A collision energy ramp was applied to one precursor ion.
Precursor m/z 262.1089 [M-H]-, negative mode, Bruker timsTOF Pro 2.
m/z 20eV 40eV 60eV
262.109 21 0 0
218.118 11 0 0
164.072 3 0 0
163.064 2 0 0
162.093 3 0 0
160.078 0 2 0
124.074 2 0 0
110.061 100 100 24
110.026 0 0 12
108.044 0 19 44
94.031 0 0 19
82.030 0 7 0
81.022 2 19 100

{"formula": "C14H17NO4", "smiles": "Cc1oc(CNC(=O)C2CC=CCC2)cc1C(=O)O"}
